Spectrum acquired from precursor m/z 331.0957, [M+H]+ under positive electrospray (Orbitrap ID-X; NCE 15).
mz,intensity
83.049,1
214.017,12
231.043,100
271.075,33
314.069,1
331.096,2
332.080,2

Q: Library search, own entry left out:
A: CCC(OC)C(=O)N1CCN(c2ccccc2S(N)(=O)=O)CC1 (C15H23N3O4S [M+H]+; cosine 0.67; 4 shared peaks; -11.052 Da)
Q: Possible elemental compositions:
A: C13H18N2O6S (-0.4 ppm), C9H14F4N6OS (-0.5 ppm), C7H16F5N4O3P (+1.2 ppm), C13H15F5O4 (-1.9 ppm); 41 CHNOPSFCl formulas within 5 ppm
Q: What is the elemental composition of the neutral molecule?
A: C13H18N2O6S
Q: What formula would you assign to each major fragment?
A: 271.075 C11H15N2O4S+, 231.043 C8H11N2O4S+, 214.017 C8H8NO4S+
Q: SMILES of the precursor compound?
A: COc1ccc(S(=O)(=O)NC(C)(C)CC(=O)O)cc1C(N)=O
